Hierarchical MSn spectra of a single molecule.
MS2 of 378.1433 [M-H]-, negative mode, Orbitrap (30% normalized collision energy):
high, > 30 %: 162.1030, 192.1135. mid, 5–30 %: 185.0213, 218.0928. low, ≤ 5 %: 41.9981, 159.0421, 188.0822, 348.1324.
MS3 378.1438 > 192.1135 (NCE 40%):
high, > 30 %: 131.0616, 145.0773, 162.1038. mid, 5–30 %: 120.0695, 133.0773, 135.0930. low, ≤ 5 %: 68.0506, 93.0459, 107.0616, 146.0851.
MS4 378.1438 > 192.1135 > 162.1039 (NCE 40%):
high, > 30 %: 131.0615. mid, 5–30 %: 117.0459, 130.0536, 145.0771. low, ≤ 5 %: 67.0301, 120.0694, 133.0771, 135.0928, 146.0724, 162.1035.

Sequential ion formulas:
C19H19F3N3O2- -(C9H5F3O)-> C10H14N3O- -(CH2O)-> C9H12N3-
What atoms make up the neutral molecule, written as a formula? C19H20F3N3O2. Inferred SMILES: O=C(Cc1ccc(C(F)(F)F)cc1)N1CCc2[nH]cnc2C12CCOCC2.
